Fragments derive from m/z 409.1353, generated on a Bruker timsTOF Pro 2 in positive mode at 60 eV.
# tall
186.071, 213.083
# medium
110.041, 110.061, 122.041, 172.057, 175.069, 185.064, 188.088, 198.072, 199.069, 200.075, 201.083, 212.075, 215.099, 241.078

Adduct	[M+H]+
Formula	C18H21FN4O4S
Precursor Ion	C18H22FN4O4S+
Rdbe	10
Smiles	CN1C(=O)CC(CNC(=O)CS(C)(=O)=O)C1c1cnn(-c2ccc(F)cc2)c1
